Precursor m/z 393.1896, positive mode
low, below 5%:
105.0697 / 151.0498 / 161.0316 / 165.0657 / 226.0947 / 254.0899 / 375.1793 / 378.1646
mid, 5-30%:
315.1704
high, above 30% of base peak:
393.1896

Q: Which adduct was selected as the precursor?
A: [M+Na]+
Q: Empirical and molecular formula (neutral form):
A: C20H26N4O3
Q: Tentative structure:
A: Cc1c(NC(=O)CNC(=O)C2CCCCC2)c(=O)n(-c2ccccc2)n1C
Q: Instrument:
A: Orbitrap ID-X
Q: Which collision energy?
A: NCE 20/45/60 merged
